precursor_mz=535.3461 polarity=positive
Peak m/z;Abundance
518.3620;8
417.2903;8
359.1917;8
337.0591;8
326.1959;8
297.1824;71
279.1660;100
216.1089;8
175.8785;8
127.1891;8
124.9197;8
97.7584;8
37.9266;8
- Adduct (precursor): [2M+Na]+
- Chemical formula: C13H24N2O3
- Assign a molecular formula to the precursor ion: C26H48N4NaO6+
- Instrument: Bruker timsTOF Pro 2
- Which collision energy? 40 eV
- Collision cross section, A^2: 221.8
